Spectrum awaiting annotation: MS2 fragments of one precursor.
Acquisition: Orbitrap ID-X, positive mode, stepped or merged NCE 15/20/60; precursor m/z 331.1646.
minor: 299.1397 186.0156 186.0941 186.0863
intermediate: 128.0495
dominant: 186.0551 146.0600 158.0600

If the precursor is [M+H]+, then M = 331.1646 - 1.0073 = 330.1573 Da.
Got 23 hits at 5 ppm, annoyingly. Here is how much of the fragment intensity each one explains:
C18H22N2O4 -1.9 ppm, 99%
C9H24FN6O4P -2.3 ppm, 71%
C10H24ClFN6O3 -2.8 ppm, 48%
C11H22N8O2S -4.0 ppm, 25%
The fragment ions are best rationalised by C18H22N2O4 (delta -1.9 ppm, RDBE 9).
The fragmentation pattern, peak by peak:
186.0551 C11H8NO2+, loss of C7H15NO2
158.0600 C10H8NO+, loss of C8H15NO3
146.0600 C9H8NO+, loss of C9H15NO3
128.0495 C9H6N+, loss of C9H17NO4
Parts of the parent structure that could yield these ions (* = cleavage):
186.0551 *C(=O)Cn1ccc2ccccc2c1=O
158.0600 *Cn1ccc2ccccc2c1=O
146.0600 *n1ccc2ccccc2c1=O
Structure: CCC(CC)(NC(=O)Cn1ccc2ccccc2c1=O)C(=O)OC (C18H22N2O4).
